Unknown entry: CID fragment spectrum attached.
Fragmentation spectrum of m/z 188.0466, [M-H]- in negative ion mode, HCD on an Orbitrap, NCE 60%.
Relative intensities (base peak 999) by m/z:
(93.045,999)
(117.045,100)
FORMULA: C9H7N3O2
SMILES: O=C(O)c1cnn(-c2ccncc2)c1
NAME: 1-(Pyridin-4-yl)-1H-pyrazole-4-carboxylic acid
